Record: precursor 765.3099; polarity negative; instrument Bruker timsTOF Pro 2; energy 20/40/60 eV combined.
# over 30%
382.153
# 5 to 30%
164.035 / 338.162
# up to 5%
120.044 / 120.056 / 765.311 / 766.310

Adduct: [2M-H]-
Neutral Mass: 383.1594
Formula: C19H21N5O4
Precursor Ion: C38H41N10O8-
Fragments: 338.162 C18H20N5O2-; 164.035 C8H6NO3-; 120.044 C7H6NO-
Groups: carboxylic acid, amide, benzene ring, piperazine, pyrimidine
Smiles: O=C(O)c1cccc(C(=O)NCCC(=O)N2CCN(c3ncccn3)CC2)c1
